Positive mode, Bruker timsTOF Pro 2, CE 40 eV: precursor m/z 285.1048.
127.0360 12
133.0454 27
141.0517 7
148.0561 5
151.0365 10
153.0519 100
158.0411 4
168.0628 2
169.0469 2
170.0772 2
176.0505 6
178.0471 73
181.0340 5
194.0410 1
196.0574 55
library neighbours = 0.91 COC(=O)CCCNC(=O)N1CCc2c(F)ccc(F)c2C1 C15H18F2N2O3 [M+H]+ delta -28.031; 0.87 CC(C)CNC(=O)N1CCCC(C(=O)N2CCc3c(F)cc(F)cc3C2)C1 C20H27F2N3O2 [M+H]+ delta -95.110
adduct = [M+H]+
candidate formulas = C13H14F2N2O3 (+1.0 ppm), C7H15F2N6O2P (+4.6 ppm), C13H17ClF4 (+7.2 ppm); 31 CHNOPSFCl formulas within 10 ppm
formula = C13H14F2N2O3
precursor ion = C13H15F2N2O3+
fragments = 196.0574 C10H8F2NO+; 178.0471 C10H6F2N+; 176.0505 C10H7FNO+; 153.0519 C9H7F2+; 151.0365 C9H5F2+; 141.0517 C8H7F2+; 133.0454 C9H6F+; 127.0360 C7H5F2+
rdbe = 7
smiles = O=C(O)CCNC(=O)N1CCc2c(F)cc(F)cc2C1
name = 3-[(5,7-difluoro-1,2,3,4-tetrahydroisoquinoline-2-carbonyl)amino]propanoic acid
